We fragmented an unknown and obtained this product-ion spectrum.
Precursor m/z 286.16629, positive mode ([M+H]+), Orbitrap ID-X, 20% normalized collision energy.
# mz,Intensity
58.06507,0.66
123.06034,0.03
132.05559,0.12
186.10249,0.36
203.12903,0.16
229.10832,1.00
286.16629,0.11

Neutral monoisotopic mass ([M+H]+): 286.16629 - 1.0073 = 285.1590 Da
Searched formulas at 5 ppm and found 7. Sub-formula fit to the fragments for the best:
C15H19N5O +0.2 ppm, 99%
C7H21ClFN9 -0.8 ppm, 71%
C11H24FNO6 +0.9 ppm, 71%
C15H27NS2 +1.8 ppm, 71%
C15H19N5O explains m/z 186.10249 as C11H12N3+, a fragment for which C15H27NS2 has no subformula.
Most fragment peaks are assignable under C15H19N5O, so it is kept (+0.2 ppm, RDBE 9).
Fragments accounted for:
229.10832 C12H13N4O+, loss of C3H7N
203.12903 C11H15N4+, loss of C4H5NO
186.10249 C11H12N3+, loss of C4H8N2O
132.05559 C7H6N3+, loss of C8H14N2O
58.06507 C3H8N+, loss of C12H12N4O
Which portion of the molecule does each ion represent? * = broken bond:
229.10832 *C(=O)NC1CCN(c2ccc(C#N)cn2)CC1
203.12903 *NC1CCN(c2ccc(C#N)cn2)CC1
186.10249 *C1CCN(c2ccc(C#N)cn2)CC1
58.06507 *NC1CC1
These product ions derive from N#Cc1ccc(N2CCC(NC(=O)NC3CC3)CC2)nc1, molecular formula C15H19N5O.
